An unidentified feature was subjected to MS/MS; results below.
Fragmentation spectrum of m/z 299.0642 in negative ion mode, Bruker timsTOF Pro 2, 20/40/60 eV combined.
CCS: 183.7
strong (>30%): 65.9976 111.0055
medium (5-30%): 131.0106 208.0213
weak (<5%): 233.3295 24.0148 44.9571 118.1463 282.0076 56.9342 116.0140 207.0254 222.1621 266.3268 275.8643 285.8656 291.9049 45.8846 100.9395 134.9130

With [M-H]- as the ion type, we get M = 299.0642 + 1.0073 = 300.0715.
Only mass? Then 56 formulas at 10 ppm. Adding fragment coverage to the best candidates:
C11H16N4O2S2 0.0 ppm, 88%
C11H8N8O3 -1.5 ppm, 88%
C13H11F3N2O3 -2.3 ppm, 88%
C8H17N2O8P -2.6 ppm, 88%
C10H12N4O7 +2.9 ppm, 88%
Coverage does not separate C13H11F3N2O3 from C11H8N8O3; the formula is C13H11F3N2O3 (-2.3 ppm, RDBE 8).
Which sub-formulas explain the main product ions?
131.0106 C6H2F3-, loss of C7H8N2O3
111.0055 C6HF2-, loss of C7H9FN2O3
65.9976 C3NO-, loss of C10H10F3NO2
Suggested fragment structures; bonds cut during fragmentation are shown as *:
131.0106 *c1cc(F)c(F)c(F)c1
65.9976 *c1cc(*)on1
These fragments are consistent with 3-methoxy-N-[1-(3,4,5-trifluorophenyl)ethyl]-1,2-oxazole-5-carboxamide, C13H11F3N2O3 (COc1cc(C(=O)NC(C)c2cc(F)c(F)c(F)c2)on1).
